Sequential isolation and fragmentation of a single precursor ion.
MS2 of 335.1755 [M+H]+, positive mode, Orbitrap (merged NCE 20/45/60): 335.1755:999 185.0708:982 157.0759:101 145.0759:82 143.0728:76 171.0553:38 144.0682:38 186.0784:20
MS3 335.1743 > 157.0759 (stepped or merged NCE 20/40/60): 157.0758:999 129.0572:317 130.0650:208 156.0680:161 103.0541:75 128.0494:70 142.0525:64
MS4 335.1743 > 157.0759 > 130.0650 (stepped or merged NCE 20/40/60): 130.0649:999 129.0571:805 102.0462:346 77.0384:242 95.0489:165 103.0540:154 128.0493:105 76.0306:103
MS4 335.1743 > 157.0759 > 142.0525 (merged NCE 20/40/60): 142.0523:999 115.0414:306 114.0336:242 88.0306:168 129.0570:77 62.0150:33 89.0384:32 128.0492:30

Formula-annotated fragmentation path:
C21H23N2O2+ -(C11H14O2)-> C10H9N2+ -(CHN)-> C9H8N+
C21H23N2O2+ -(C11H14O2)-> C10H9N2+ -(CH3)-> C9H6N2+
Q: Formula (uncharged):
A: C21H22N2O2
Q: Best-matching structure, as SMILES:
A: CC(C)(C)c1ccc(OCC(=O)Nc2cccc3ncccc23)cc1
